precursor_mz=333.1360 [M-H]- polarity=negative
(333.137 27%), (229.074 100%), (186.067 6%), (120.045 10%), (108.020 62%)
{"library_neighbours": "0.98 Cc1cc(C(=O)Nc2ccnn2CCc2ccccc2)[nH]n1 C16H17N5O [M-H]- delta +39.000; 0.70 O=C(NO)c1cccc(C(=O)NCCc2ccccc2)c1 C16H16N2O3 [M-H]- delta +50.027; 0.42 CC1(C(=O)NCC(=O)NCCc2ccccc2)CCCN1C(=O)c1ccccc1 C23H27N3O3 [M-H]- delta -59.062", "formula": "C19H18N4O2", "rdbe": "13", "smiles": "c1cc(NC(=O)c2ccc(C(N)=O)cc2)n(CCc2ccccc2)n1", "instrument": "Bruker timsTOF Pro 2", "collision_energy": "20/40/60 eV combined", "ccs": "184.8"}
